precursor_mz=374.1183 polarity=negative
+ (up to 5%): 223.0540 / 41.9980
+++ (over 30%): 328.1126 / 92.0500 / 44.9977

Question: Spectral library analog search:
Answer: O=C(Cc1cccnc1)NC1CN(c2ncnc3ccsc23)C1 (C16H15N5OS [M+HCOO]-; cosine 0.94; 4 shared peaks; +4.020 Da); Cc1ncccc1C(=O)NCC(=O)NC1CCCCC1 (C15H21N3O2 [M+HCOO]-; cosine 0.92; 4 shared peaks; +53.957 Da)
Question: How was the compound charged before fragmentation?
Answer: [M+HCOO]-
Question: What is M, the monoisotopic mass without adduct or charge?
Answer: 329.1198
Question: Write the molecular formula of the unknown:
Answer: C17H19N3O2S
Question: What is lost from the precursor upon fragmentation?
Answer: CH2O2 (formic acid from the adduct) to 328.1126
Question: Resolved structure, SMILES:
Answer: O=C(NCCc1ccncc1)c1ccc(OC2CCSC2)nc1
Question: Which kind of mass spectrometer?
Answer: Orbitrap ID-X
Question: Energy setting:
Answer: merged NCE 15/20/60
